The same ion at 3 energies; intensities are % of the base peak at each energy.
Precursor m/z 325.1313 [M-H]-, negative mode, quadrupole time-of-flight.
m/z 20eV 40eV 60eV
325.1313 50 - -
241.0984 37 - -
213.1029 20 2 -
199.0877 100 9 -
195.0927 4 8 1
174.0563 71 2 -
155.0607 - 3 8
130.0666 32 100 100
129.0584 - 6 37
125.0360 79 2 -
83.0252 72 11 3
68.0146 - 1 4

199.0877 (C12H11N2O-) dominates at low energy and 130.0666 (C9H8N-) at high energy.
1. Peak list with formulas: 241.0984 C14H13N2O2-; 213.1029 C13H13N2O-; 199.0877 C12H11N2O-; 130.0666 C9H8N-; 129.0584 C9H7N-; 125.0360 C5H5N2O2-; 83.0252 C3H3N2O-
2. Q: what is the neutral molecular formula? C17H18N4O3
3. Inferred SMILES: Cc1ccc2cc(C(=O)N3CCOC(c4nnc(C)o4)C3)[nH]c2c1
4. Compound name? 6-methyl-2-[2-(5-methyl-1,3,4-oxadiazol-2-yl)morpholine-4-carbonyl]-1H-indole
